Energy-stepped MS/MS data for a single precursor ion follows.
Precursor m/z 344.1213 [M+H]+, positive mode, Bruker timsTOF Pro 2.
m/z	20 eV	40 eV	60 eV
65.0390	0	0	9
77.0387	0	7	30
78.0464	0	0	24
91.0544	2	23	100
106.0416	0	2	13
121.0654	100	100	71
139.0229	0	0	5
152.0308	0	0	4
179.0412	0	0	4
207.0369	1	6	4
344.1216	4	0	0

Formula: C18H15F2N3O2
Smiles: COc1cccc(CNC(=O)c2ccn(-c3c(F)cccc3F)n2)c1
Name: 1-(2,6-difluorophenyl)-N-[(3-methoxyphenyl)methyl]-1H-pyrazole-3-carboxamide
